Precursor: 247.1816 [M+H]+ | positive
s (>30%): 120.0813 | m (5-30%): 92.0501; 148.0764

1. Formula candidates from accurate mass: C12H23FN2O2 (-0.1 ppm), C14H27ClO (-2.9 ppm), C15H22N2O (+4.5 ppm); 5 CHNOPSFCl formulas within 10 ppm
2. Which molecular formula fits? C15H22N2O
3. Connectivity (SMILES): CN(C(=O)CCCc1ccccn1)C1CCCC1
4. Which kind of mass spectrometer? Bruker timsTOF Pro 2
5. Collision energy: 40 eV
